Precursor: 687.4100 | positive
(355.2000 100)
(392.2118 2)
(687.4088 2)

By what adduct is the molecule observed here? [2M+Na]+
Empirical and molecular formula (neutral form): C19H28N2O3
Which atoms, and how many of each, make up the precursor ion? C38H56N4NaO6+
Main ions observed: 355.2000 C19H28N2NaO3+
Instrument: Bruker timsTOF Pro 2
CE: 20 eV
Collision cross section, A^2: 260.4
